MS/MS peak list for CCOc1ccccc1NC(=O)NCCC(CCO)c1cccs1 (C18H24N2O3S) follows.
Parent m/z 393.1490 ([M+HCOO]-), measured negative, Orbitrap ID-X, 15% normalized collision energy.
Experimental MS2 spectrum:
[44.9977, 1000], [210.0584, 379] [C10H12NO2S-], [228.0691, 22], [347.1425, 218] [C18H23N2O3S-], [393.1481, 40]
